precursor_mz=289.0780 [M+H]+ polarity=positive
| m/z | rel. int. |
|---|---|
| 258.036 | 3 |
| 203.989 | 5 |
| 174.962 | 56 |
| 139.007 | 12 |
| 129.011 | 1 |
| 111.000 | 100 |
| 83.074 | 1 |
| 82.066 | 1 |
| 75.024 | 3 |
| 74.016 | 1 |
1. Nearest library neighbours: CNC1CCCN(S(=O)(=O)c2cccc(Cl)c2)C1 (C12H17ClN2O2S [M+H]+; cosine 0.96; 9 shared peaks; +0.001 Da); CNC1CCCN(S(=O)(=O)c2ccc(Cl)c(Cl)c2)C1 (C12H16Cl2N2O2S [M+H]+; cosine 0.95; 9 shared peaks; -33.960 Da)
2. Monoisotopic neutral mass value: 288.0699
3. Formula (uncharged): C12H17ClN2O2S
4. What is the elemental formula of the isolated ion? C12H18ClN2O2S+
5. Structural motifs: secondary amine, sulfonamide, benzene ring, piperidine, aryl chloride
6. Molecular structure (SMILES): CNC1CCCN(S(=O)(=O)c2ccc(Cl)cc2)C1
7. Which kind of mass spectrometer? Bruker timsTOF Pro 2
8. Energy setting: 40 eV
9. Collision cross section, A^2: 163.5
